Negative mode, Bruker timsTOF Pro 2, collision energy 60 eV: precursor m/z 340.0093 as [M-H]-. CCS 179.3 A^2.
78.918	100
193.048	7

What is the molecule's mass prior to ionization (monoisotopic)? 341.0164. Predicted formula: C16H12BrN3O. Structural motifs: amide; benzene ring; pyrazole; aryl bromide. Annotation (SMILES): O=C(Nc1ccccc1Br)c1cccc(-n2cccn2)c1.
